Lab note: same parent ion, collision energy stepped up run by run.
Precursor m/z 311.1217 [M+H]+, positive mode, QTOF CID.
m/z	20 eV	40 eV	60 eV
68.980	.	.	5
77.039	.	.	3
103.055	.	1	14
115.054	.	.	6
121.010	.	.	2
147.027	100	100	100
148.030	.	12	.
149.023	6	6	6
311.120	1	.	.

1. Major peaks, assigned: 147.027 C9H7S+; 103.055 C8H7+
2. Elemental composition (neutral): C18H18N2OS
3. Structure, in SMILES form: CN(Cc1ccc(C(N)=O)cc1)Cc1csc2ccccc12
